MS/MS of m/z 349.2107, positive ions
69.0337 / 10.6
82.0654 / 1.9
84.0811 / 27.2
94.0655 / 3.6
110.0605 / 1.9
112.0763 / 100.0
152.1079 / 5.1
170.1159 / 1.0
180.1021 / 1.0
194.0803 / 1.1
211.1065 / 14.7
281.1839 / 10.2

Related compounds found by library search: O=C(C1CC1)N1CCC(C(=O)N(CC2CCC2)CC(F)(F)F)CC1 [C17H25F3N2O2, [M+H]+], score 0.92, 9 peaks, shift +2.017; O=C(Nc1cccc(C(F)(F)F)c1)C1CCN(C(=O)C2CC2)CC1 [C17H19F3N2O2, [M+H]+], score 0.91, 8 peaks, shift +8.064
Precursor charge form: [M+H]+
What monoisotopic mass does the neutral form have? 348.2025
Elemental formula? C17H27F3N2O2
What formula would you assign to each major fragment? 281.1839 C13H24F3N2O+, 211.1065 C8H14F3N2O+, 112.0763 C6H10NO+, 84.0811 C5H10N+, 69.0337 C4H5O+
Structural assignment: C(=O)(C1CC1)N1CCC(C(=O)N(CC(F)(F)F)C(C)C(C)C)CC1
Which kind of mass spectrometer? Bruker timsTOF Pro 2
Collision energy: 40 eV
Collision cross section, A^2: 174.9
